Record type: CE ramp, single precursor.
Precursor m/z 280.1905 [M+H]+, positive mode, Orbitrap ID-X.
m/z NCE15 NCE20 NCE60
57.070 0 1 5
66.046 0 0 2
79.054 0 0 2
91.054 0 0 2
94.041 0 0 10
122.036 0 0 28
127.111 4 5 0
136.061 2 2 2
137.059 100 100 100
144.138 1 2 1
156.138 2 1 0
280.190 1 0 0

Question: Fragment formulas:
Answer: 137.059 C8H9O2+, 122.036 C7H6O2+, 94.041 C6H6O+
Question: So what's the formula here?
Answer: C16H25NO3
Question: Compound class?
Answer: Phenols
Question: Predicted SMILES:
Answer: CCCCCCCC(=O)NCc1ccc(O)c(OC)c1
Question: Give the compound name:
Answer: N-vanillyloctanamide
Question: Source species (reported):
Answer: Capsicum annuum
